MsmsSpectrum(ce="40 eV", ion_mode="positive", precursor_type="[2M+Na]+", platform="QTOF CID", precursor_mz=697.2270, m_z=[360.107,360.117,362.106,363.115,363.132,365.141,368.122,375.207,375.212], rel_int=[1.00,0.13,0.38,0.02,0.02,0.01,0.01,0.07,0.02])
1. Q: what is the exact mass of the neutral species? 337.1193
2. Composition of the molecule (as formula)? C16H20ClN3O3
